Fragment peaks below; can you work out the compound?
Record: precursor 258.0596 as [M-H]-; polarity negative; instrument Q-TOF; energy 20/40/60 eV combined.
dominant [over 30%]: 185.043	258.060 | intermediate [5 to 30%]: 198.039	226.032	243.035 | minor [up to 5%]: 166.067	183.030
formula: C14H13NO2S
smiles: CONC(=O)c1cc2c(s1)-c1ccccc1CC2
